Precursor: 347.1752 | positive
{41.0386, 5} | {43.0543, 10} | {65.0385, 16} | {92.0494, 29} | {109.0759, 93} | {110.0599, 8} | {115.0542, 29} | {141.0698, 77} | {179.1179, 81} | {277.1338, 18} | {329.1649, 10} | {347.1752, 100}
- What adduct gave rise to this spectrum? [M+H]+
- Monoisotopic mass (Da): 346.1681
- Formulas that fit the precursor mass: C22H22N2O2 (-0.6 ppm), C14H24ClFN6O (-1.4 ppm), C17H23ClN6 (+1.9 ppm), C9H21F3N8O3 (-2.7 ppm), C17H25F3N2S (-3.3 ppm); 25 CHNOPSFCl formulas within 5 ppm
- Which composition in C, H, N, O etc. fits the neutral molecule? C22H22N2O2
- Peak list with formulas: 277.1338 C18H17N2O+; 179.1179 C10H15N2O+; 141.0698 C11H9+; 109.0759 C6H9N2+; 92.0494 C6H6N+
- What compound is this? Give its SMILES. CC(C)C(=O)Nc1cccc(NC(=O)Cc2cccc3ccccc23)c1
- MS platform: Orbitrap ID-X, MSn scans merged into one pseudo-MS2
- Which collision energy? stepped or merged NCE 20/30/40/60
